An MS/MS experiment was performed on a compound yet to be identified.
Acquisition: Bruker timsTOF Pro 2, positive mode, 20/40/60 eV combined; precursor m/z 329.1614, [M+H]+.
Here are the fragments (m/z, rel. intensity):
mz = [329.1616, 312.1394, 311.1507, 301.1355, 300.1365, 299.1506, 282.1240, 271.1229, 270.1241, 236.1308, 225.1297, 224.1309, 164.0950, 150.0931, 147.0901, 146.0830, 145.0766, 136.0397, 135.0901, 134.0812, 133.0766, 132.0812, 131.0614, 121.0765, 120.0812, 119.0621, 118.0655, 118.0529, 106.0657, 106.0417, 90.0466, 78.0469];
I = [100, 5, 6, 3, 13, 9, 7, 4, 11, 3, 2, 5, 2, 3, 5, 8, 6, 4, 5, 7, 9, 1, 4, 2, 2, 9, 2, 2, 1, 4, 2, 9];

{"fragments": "300.1365 C16H18N3O3+; 299.1506 C16H19N4O2+; 270.1241 C15H16N3O2+; 119.0621 C7H7N2+; 78.0469 C6H6+", "formula": "C17H20N4O3", "rdbe": "10", "smiles": "O=[N+]([O-])c1ccc(CN2CCc3nc[nH]c3C23CCOCC3)cc1"}
